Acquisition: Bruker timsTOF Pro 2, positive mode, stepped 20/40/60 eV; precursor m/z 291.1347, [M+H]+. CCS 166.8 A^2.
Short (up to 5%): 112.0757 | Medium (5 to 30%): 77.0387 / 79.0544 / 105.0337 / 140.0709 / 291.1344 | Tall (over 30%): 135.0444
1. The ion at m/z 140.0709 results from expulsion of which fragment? C8H9NO2
2. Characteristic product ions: 77.0387 = phenyl
3. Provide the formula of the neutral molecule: C15H18N2O4
4. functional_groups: amide, lactam, benzene ring
5. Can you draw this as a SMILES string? CN1CCC(C(=O)NCc2cccc3c2OCO3)CC1=O
